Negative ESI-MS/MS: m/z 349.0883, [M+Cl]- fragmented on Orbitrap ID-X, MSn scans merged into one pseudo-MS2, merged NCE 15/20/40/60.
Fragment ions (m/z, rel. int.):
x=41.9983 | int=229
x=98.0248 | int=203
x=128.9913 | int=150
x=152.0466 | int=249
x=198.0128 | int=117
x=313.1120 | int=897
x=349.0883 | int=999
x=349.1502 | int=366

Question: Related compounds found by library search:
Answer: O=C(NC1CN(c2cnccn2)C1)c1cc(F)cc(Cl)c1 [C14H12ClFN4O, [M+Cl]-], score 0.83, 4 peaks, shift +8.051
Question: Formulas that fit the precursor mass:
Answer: C18H19ClN2O (+1.0 ppm), C9H15FN10S (+1.0 ppm), C14H20FN2O3P (-2.1 ppm), C15H20ClFN2O2 (-2.7 ppm), C17H24Cl2O (-4.8 ppm); 23 CHNOPSFCl formulas within 5 ppm
Question: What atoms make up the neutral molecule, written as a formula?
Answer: C15H20ClFN2O2
Question: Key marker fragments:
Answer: 41.9983 = cyanate
Question: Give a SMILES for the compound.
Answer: O=C(NC(CO)CN1CCCCC1)c1cc(F)cc(Cl)c1
